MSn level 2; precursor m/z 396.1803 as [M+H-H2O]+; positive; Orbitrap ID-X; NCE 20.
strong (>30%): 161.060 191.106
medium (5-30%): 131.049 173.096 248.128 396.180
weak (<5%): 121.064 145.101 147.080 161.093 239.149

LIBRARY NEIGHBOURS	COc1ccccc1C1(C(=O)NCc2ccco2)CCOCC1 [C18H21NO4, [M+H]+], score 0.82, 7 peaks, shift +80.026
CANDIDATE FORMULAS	C23H27NO6 (-0.6 ppm), C16H27N7O4S (-2.3 ppm), C21H27ClF3N3 (-2.4 ppm), C17H36NO4PS2 (+3.0 ppm); 47 CHNOPSFCl formulas within 5 ppm
FORMULA	C23H27NO6
SMILES	COc1ccccc1C1(C(=O)NCCC(O)c2ccc3c(c2)OCO3)CCOCC1
